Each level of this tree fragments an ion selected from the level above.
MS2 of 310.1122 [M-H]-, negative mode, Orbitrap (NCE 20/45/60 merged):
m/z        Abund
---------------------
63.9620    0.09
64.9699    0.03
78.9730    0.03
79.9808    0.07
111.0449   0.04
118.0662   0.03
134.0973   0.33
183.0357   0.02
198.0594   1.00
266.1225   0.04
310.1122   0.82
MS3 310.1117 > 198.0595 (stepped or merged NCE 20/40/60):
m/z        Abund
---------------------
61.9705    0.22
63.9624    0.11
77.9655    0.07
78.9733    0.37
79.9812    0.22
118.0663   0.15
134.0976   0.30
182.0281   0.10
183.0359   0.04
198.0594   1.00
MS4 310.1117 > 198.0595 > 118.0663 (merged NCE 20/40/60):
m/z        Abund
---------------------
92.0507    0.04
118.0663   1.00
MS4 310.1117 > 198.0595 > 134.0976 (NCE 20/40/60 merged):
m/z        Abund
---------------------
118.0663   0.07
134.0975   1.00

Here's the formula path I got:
C15H20NO4S- -(C6H8O2)-> C9H12NO2S-
1. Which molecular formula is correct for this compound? C15H21NO4S
2. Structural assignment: c1cc(C(C)C)ccc1S(=O)(=O)NC1CCC(C(=O)O)C1
